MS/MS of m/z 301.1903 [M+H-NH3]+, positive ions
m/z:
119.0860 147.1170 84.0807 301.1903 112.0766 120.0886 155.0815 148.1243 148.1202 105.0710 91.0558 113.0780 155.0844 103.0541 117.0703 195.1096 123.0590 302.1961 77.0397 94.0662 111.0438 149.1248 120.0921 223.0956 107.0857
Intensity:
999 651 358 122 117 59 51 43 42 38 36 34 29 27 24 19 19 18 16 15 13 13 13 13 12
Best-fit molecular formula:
C18H27N3O2
Which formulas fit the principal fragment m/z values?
155.0815 C7H11N2O2+, 147.1170 C11H15+, 119.0860 C9H11+, 112.0766 C6H10NO+, 84.0807 C5H10N+
Key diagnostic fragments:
91.0558 = benzyl/tropylium; 84.0807 = tetrahydropyridinium (piperidine type)
RDBE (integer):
7
Tentative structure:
Cc1ccc(CC(C)NC(=O)C2CCCN(C(N)=O)C2)c(C)c1
Instrument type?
Bruker timsTOF Pro 2
Collision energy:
stepped 20/40/60 eV
Collision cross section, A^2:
167.1
